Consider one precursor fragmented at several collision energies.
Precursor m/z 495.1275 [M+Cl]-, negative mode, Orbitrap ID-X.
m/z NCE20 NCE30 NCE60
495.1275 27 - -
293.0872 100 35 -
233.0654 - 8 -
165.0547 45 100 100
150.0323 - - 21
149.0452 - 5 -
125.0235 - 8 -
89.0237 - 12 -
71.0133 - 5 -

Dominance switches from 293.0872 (C11H17O9-) to 165.0547 (C9H9O3-) across the collision energy range.
formula: C20H28O12
class: Organic oxygen compounds / Organooxygen compounds
np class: Polyketides / Phloroglucinols / Acyl phloroglucinols
smiles: COc1ccc(C(C)=O)c(OC2OC(COC3OCC(O)(CO)C3O)C(O)C(O)C2O)c1
name: Apiopaeonoside
reported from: Paeonia suffruticosa
